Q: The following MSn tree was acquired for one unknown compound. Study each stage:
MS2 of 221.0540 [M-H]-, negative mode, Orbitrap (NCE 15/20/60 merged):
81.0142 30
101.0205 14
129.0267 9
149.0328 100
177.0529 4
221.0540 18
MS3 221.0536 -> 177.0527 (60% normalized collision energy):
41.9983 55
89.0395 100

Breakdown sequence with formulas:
C8H8F3N2O2- -(N2O)-> C8H8F3O-
FORMULA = C8H9F3N2O2
SMILES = Cc1cc(C(F)(F)F)nn1CCC(=O)O
